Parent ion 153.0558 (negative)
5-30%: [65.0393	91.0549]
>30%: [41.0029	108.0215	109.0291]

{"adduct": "[M-H]-", "formula": "C8H10O3", "fragments": "109.0291 C6H5O2-, 108.0215 C6H4O2-, 91.0549 C7H7-, 65.0393 C5H5-, 41.0029 C2HO-", "instrument": "Orbitrap ID-X", "collision_energy": "60% (normalized)"}
